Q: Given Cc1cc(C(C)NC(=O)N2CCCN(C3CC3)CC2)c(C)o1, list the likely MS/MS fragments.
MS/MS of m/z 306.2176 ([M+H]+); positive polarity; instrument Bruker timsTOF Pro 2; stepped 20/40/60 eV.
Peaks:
{"msms": {"84.082": 37, "86.097": 38, "95.086": 33, "123.081": 999, "139.087": 132, "141.140": 627, "167.119": 140, "184.145": 54}}
CCS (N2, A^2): 170.1
